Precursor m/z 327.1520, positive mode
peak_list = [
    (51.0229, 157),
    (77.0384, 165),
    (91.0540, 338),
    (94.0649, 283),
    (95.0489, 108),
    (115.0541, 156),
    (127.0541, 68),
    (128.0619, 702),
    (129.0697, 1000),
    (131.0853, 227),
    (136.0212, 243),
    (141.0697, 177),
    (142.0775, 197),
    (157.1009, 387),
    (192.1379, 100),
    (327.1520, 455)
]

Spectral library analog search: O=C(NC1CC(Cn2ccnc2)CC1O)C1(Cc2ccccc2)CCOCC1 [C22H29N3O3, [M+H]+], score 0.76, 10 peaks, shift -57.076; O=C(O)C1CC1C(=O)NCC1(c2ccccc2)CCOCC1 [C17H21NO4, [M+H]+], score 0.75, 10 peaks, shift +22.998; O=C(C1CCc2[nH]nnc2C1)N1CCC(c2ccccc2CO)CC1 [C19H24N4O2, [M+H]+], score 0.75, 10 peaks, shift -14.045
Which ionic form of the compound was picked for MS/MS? [M+H]+
exact_mass_neutral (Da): 326.1453
Neutral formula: C19H22N2OS
Which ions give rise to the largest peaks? 157.1009 C12H13+; 129.0697 C10H9+; 128.0619 C10H8+; 94.0649 C6H8N+; 91.0540 C7H7+
Which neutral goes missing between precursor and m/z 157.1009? C7H10N2OS
Structural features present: aniline nitrogen, benzene ring
Which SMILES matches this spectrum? S=C(NCC1(c2ccccc2)CCOCC1)Nc1ccccc1
Which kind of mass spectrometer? Orbitrap ID-X, MSn scans merged into one pseudo-MS2
Collision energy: NCE 20/30/40/60 merged
